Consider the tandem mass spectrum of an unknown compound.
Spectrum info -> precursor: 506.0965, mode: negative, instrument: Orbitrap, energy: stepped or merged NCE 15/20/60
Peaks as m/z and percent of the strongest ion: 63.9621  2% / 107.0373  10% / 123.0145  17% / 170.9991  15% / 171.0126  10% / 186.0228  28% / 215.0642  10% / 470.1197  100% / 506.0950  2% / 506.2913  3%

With [M+Cl]- as the ion type, we get M = 506.0965 - 34.9694 = 471.1271.
Formula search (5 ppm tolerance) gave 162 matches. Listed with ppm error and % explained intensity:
C16H22FN9O3S2 0.0 ppm, 100%
C18H25F4N3O3S2 -0.5 ppm, 100%
C20H23F2N3O6S -1.0 ppm, 100%
C23H25N3O4S2 -3.3 ppm, 100%
Rather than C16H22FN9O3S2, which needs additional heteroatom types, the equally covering C23H25N3O4S2 is selected (-3.3 ppm, RDBE 13).
Fragment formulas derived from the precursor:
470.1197 C23H24N3O4S2-, loss of hydrogen chloride (ClH)
215.0642 C12H11N2S-, loss of C11H14ClNO4S
186.0228 C7H8NO3S-, loss of C16H17ClN2OS
123.0145 C6H5NS-, loss of C17H20ClN2O4S
Assign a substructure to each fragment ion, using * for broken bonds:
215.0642 *Nc1ccc(Sc2ccc(N)cc2)cc1
186.0228 *NS(=O)(=O)c1ccc(OC)cc1
123.0145 *Sc1ccc(N)cc1
These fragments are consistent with BI-6C9, C23H25N3O4S2 (COc1ccc(S(=O)(=O)NCCCC(=O)Nc2ccc(Sc3ccc(N)cc3)cc2)cc1).
